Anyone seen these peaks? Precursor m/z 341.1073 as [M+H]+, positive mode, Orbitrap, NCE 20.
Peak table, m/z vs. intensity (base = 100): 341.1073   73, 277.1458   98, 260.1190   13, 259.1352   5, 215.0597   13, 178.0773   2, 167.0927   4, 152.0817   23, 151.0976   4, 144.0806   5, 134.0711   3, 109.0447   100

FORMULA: C14H17FN4O3S
SMILES: O=S(=O)(Cc1ccccc1F)NCC1CCC(c2ncn[nH]2)O1
